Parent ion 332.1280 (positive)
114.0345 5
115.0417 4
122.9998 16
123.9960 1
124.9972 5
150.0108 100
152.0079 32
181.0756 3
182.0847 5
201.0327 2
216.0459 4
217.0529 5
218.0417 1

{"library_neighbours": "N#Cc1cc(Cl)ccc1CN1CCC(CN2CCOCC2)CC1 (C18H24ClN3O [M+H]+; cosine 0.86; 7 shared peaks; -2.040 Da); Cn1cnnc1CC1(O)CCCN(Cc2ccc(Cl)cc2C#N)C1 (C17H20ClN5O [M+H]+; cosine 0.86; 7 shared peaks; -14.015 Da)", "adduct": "[M+H]+", "formula": "C16H18ClN5O", "fragments": "217.0529 C12H10ClN2+; 182.0847 C12H10N2+; 150.0108 C8H5ClN+; 122.9998 C7H4Cl+; 114.0345 C8H4N+", "smiles": "COC1CC(c2nncn2C)N(Cc2ccc(Cl)cc2C#N)C1", "name": "5-chloro-2-{[(2S,4R)-4-methoxy-2-(4-methyl-4H-1,2,4-triazol-3-yl)pyrrolidin-1-yl]methyl}benzonitrile", "instrument": "Bruker timsTOF Pro 2", "collision_energy": "60 eV", "ccs": "175.1"}
